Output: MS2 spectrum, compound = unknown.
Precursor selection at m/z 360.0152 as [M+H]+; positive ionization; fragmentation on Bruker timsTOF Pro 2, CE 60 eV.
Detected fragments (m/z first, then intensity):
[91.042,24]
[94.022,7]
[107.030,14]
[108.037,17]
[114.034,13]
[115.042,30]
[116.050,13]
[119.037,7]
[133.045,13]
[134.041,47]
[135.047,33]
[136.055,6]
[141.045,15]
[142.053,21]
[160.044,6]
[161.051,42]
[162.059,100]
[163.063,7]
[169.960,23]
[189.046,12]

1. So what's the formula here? C16H11BrFN3O
2. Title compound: N-(2-bromophenyl)-3-fluoro-4-(1H-pyrazol-1-yl)benzamide
3. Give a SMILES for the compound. c1(C(=O)Nc2ccccc2Br)ccc(-n2cccn2)c(F)c1
